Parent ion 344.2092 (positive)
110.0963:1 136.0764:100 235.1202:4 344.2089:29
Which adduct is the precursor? [M+H]+
Determine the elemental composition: C18H25N5O2
What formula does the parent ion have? C18H26N5O2+
Which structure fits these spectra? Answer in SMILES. Cc1cc(C(=O)NCC2CCC(c3nc(C4CC4)n[nH]3)O2)c(C)n1C
Which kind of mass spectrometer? Bruker timsTOF Pro 2
CE: 20 eV
CCS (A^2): 185.1
